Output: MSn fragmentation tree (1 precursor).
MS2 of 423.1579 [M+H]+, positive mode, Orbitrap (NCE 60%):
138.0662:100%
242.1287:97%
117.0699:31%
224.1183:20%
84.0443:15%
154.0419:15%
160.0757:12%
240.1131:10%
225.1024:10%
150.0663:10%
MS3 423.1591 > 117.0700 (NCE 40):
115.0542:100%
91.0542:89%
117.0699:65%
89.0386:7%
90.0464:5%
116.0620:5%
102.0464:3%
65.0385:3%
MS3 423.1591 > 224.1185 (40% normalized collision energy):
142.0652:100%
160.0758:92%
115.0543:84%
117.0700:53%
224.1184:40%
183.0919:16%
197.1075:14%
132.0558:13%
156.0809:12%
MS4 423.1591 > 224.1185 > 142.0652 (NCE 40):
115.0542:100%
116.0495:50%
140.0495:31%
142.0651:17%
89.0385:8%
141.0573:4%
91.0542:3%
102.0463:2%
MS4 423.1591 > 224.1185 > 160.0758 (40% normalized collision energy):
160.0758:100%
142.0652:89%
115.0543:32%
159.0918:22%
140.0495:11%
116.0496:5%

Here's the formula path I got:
C23H24ClN4O2+ -(C14H15ClN4O2)-> C9H9+
C23H24ClN4O2+ -(C9H10ClNO2)-> C14H14N3+
{"formula": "C23H23ClN4O2", "smiles": "c1cc(C)cc(Cl)c1NC(=O)COc1cc(C)nc(N2CCc3ccccc3C2)n1"}
